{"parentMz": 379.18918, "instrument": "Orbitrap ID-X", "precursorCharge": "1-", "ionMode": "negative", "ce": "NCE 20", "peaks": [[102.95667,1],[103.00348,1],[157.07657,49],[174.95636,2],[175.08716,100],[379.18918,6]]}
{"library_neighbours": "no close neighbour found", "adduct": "[M-H]-", "formula": "C20H24N6O2", "fragments": "175.08716 C10H11N2O-; 157.07657 C10H9N2-", "smiles": "O=C(Nc1ccccc1N1CCCC1=O)NC1CCCN(c2ncccn2)C1"}
